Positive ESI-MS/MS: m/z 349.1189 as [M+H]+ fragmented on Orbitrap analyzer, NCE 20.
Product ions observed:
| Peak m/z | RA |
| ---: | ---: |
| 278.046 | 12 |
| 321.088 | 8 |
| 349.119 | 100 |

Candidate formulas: C15H19F3N2O2S (-0.9 ppm), C23H15F3 (-2.8 ppm), C18H21O5P (-3.0 ppm), C19H21ClO4 (-3.5 ppm); 47 CHNOPSFCl formulas within 5 ppm
Give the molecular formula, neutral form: C15H19F3N2O2S
Identify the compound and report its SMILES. O=S(=O)(c1ccc(N2CCC(N3CCCC3)C2)cc1)C(F)(F)F
